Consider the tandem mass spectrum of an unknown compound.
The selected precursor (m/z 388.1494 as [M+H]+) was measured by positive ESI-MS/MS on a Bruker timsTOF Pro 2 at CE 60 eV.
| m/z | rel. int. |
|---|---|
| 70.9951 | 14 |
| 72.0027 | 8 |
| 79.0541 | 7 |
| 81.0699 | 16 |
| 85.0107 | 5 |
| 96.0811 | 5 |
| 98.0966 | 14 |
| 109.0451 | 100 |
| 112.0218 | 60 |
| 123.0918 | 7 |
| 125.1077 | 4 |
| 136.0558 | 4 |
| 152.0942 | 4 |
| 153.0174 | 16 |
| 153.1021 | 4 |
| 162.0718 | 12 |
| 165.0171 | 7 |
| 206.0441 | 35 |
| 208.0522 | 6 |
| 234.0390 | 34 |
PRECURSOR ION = C20H23FN3O2S+
FORMULA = C20H22FN3O2S
SMILES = Cc1nc(Cc2ccc(F)cc2)sc1C(=O)N1CC(=O)NC2CCCCC21
NAME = 4-{2-[(4-fluorophenyl)methyl]-4-methyl-1,3-thiazole-5-carbonyl}-decahydroquinoxalin-2-one
